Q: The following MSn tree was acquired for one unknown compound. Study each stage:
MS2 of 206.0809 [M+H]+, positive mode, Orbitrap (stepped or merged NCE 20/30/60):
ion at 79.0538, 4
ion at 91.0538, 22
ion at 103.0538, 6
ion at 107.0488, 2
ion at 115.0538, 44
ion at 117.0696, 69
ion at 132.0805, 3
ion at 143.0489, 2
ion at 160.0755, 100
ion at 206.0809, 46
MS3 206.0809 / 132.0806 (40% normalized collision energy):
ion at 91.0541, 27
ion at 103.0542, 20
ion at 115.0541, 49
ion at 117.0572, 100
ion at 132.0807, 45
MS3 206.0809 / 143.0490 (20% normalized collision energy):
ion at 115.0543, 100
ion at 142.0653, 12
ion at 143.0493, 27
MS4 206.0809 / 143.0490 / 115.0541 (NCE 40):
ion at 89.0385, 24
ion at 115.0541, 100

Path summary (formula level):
C11H12NO3+, minus C2H2O3 gives C9H10N+
C11H12NO3+, minus CH5NO2 gives C10H7O+, minus CO gives C9H7+
Formula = C11H11NO3
Smiles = c1cccc(C2(C(=O)O)CNC(=O)C2)c1
